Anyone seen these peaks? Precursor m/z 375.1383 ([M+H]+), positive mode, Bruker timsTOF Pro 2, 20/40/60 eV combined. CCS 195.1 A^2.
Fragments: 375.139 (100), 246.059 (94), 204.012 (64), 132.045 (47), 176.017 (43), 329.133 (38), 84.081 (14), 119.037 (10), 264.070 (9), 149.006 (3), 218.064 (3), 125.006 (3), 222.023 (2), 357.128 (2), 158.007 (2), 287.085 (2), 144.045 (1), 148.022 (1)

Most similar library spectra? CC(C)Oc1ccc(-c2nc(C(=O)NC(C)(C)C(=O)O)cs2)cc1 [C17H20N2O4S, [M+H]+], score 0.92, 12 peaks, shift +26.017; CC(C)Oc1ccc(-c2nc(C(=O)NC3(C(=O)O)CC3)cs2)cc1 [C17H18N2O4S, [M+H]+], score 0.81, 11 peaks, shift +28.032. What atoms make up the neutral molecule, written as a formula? C19H22N2O4S. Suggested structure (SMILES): CC(C)Oc1ccc(-c2nc(C(=O)N3CCCCC3C(=O)O)cs2)cc1.
